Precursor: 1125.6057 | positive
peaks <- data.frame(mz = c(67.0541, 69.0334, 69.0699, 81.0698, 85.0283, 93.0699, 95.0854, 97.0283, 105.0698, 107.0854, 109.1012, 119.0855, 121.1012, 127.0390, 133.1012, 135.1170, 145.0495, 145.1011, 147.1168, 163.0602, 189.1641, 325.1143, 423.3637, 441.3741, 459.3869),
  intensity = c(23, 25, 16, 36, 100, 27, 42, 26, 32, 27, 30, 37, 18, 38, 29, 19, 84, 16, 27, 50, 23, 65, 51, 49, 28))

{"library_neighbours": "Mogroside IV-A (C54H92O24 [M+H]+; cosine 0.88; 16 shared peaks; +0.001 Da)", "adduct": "[M+H]+", "formula": "C54H92O24", "fragments": "325.1143 C12H21O10+; 145.0495 C6H9O4+; 85.0283 C4H5O2+", "class": "Steroidal glycosides", "np_class": "Terpenoids > Triterpenoids > Cucurbitane triterpenoids", "smiles": "CC(CCC(OC1OC(CO)C(O)C(O)C1OC1OC(CO)C(O)C(O)C1O)C(C)(C)O)C1CCC2(C)C3CC=C4C(CCC(OC5OC(COC6OC(CO)C(O)C(O)C6O)C(O)C(O)C5O)C4(C)C)C3(C)C(O)CC12C", "name": "Mogroside IV", "reported_from": "Siraitia grosvenorii, Siraitia siamensis", "instrument": "Orbitrap ID-X, MSn scans merged into one pseudo-MS2", "collision_energy": "stepped or merged NCE 15/20/40/60"}
